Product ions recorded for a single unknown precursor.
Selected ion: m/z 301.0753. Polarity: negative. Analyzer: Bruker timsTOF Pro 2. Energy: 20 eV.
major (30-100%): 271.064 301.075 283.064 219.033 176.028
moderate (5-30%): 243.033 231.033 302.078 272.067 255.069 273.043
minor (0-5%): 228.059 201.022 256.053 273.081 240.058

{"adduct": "[M-H]-", "formula": "C16H15ClN2O2", "name": "1-[4-(4-chlorophenyl)-1H-pyrrole-2-carbonyl]-6-oxa-1-azaspiro[3.3]heptane", "smiles": "O=C(c1cc(-c2ccc(Cl)cc2)c[nH]1)N1CCC12COC2"}
